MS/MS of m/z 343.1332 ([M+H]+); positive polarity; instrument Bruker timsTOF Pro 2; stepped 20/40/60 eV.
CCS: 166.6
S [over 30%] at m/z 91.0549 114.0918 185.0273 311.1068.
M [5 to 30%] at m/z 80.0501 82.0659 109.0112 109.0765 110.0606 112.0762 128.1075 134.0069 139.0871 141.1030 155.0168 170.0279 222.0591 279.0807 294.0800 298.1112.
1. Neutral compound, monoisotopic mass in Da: 342.1249
2. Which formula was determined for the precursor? C15H23N2O5S+
3. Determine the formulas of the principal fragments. 311.1068 C14H19N2O4S+, 298.1112 C14H20NO4S+, 185.0273 C8H9O3S+, 170.0279 C7H8NO2S+, 141.1030 C7H13N2O+, 139.0871 C7H11N2O+, 114.0918 C6H12NO+, 91.0549 C7H7+
4. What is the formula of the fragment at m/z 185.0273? C8H9O3S+
5. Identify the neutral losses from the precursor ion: CH4O (methanol) to 311.1068; CH3NO (formamide (or NH3 + CO)) to 298.1112
6. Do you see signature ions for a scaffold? 91.0549 = benzyl/tropylium
7. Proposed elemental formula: C15H22N2O5S
8. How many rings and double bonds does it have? 6
9. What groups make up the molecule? amide, methoxy, sulfonamide, benzene ring, pyrrolidine
10. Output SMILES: COCc1ccccc1S(=O)(=O)N1CCCC1(COC)C(N)=O
11. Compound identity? 2-(methoxymethyl)-1-[2-(methoxymethyl)benzenesulfonyl]pyrrolidine-2-carboxamide
